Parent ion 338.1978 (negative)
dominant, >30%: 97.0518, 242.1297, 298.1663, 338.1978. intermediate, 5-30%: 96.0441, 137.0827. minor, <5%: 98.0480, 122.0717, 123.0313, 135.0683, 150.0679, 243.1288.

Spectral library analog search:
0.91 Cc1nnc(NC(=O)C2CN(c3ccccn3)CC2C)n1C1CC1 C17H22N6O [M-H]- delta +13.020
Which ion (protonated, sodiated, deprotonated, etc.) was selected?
[M-H]-
What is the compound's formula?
C19H25N5O
Exercise: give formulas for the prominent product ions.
298.1663 C16H20N5O-, 137.0827 C6H9N4-, 123.0313 C4H3N4O-, 97.0518 C3H5N4-, 96.0441 C5H6NO-
Total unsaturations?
10
Annotated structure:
Cc1nnc(NC(=O)C2CCCN(Cc3ccccc3)C2)n1C1CC1
Instrument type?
Bruker timsTOF Pro 2
Which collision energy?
40 eV
Collision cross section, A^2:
191.6
